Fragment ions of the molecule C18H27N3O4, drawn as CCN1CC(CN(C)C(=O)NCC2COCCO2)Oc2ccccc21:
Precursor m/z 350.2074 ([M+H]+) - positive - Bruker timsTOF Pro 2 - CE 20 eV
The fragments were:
148.0758, 3%
174.0917, 15%
176.1074, 6%
176.1444, 7%
179.0815, 4%
207.1497, 100%
233.1285, 10%
350.2074, 79%
Collision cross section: 183.2
